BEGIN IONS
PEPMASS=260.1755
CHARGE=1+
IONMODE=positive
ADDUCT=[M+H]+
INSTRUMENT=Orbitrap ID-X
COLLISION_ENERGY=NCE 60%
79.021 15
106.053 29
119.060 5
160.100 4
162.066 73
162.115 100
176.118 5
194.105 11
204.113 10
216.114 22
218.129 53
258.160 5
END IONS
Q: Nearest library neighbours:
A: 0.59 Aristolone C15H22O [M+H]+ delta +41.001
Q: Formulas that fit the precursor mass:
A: C15H21N3O (-0.9 ppm), C10H21F4N3 (+4.1 ppm)
Q: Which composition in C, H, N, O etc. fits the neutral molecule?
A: C15H21N3O
Q: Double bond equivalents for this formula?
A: 7
Q: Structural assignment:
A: c1cnc(N2CCC(C)C2)cc1C(=O)N1CC(C)C1
